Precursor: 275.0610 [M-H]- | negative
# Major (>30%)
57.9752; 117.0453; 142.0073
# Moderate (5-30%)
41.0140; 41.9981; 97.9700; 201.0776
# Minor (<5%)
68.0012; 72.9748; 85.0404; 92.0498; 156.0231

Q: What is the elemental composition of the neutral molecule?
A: C12H12N4O2S
Q: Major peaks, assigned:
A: 156.0231 C5H6N3OS-, 57.9752 CNS-, 41.9981 CNO-
Q: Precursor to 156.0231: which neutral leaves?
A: C7H5NO
Q: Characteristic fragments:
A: 41.9981 = cyanate
Q: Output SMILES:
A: c1(SCC(=O)Nc2ccccc2)nc(=O)c(C)n[nH]1
Q: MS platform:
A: Orbitrap ID-X
Q: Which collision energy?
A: NCE 60
